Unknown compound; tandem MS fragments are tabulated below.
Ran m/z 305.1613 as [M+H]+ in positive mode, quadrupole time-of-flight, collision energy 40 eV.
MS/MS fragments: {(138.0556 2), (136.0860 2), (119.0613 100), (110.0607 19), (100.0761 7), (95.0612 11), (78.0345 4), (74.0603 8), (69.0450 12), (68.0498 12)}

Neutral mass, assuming [M+H]+: 305.1613 - 1.0073 = 304.1540 Da.
My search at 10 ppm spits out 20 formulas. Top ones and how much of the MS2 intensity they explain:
C15H20N4O3 +1.6 ppm, 100%
C12H21FN4O4 -2.2 ppm, 100%
C13H25N2O4P -3.8 ppm, 100%
C10H21ClN8O +4.4 ppm, 100%
C9H21N8O2P +5.0 ppm, 100%
Result: C15H20N4O3 (+1.6 ppm, RDBE 8). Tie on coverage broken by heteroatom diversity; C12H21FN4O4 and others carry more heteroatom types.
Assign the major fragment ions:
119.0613 C7H7N2+, loss of C8H14N2O3
110.0607 C6H8NO+, loss of C9H13N3O2
100.0761 C5H10NO+, loss of C10H11N3O2
95.0612 C5H7N2+, loss of C10H14N2O3
74.0603 C3H8NO+, loss of C12H13N3O2
69.0450 C3H5N2+, loss of C12H16N2O3
68.0498 C4H6N+, loss of C11H15N3O3
Fragmentation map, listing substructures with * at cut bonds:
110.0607 *Cc1c(C)noc1C
100.0761 *C1CC(OC)CN1*
95.0612 *CC(*)c1ncc[nH]1
69.0450 *c1ncc[nH]1
Hence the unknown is COC1CC(c2ncc[nH]2)N(C(=O)Cc2c(C)noc2C)C1, corresponding to C15H20N4O3.
